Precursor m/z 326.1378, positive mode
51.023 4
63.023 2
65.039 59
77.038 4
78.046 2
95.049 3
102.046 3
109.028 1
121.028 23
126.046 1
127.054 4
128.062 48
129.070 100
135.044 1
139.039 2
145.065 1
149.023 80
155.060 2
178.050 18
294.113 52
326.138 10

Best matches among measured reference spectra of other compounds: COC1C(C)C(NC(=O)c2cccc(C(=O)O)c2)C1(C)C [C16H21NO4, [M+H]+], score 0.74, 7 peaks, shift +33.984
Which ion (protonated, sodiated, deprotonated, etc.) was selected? [M+H]+
Formulas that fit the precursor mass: C9H17F2N7O4 (-1.5 ppm), C12H21F6NS (+1.9 ppm), C19H19NO4 (-2.7 ppm), C17H18F3NO2 (+4.8 ppm); 25 CHNOPSFCl formulas within 5 ppm
Predicted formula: C19H19NO4
List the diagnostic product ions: 77.038 = phenyl
What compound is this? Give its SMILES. COC1(CNC(=O)c2ccc3c(c2)OCO3)Cc2ccccc2C1
Which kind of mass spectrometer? Orbitrap ID-X, MSn scans merged into one pseudo-MS2
Which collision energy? merged NCE 15/20/40/60
